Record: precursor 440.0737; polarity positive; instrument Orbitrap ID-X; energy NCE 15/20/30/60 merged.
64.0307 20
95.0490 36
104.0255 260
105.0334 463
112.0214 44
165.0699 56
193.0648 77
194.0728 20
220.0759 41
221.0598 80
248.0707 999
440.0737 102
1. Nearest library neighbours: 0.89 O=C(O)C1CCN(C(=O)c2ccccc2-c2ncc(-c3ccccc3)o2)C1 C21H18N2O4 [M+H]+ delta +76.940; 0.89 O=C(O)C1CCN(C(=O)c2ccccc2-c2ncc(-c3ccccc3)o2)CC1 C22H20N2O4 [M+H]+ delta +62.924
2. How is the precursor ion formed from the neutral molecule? [M+H]+
3. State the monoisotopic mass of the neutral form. 439.0660
4. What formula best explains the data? C21H17N3O4S2
5. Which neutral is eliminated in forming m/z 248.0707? C5H8N2O2S2
6. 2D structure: NS(=O)(=O)c1ccc(CNC(=O)c2ccccc2-c2ncc(-c3ccccc3)o2)s1
